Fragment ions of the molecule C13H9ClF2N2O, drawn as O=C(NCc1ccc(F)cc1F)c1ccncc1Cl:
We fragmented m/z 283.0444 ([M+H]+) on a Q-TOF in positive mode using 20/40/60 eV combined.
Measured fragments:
Peak m/z, rel. int.
283.0447, 999
114.0108, 615
127.0357, 247
78.0343, 212
142.0466, 65
79.0417, 63
113.0030, 56
247.0677, 39
101.0201, 32
130.0057, 30
107.0295, 21
87.0001, 21
